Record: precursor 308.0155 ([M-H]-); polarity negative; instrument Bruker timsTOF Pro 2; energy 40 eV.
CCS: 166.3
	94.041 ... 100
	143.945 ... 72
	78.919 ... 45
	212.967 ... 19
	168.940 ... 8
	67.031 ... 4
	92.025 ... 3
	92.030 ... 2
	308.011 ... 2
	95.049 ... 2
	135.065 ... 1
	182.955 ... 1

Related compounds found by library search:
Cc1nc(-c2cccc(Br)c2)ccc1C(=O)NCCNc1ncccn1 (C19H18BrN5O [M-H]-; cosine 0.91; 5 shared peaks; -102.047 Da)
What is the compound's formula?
C11H12BrN5O
Assign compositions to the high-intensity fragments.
143.945 C4H3BrN-; 94.041 C4H4N3-; 78.919 Br-
Any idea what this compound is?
4-bromo-N-{2-[(pyrimidin-2-yl)amino]ethyl}-1H-pyrrole-2-carboxamide
Structure, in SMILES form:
O=C(NCCNc1ncccn1)c1cc(Br)c[nH]1
